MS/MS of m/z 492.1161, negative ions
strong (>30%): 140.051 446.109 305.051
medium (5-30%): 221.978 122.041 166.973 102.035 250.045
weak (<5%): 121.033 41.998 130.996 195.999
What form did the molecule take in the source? [M+HCOO]-. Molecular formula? C22H23ClFN3O2S. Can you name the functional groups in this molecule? alcohol; urea; benzene ring; thiazole; aryl fluoride; aryl chloride. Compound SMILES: CC(C)(C)c1nc(-c2cccc(Cl)c2)c(CNC(=O)Nc2ccc(CO)c(F)c2)s1. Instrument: Orbitrap ID-X, MSn scans merged into one pseudo-MS2. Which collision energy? NCE 15/20/40/60 merged.
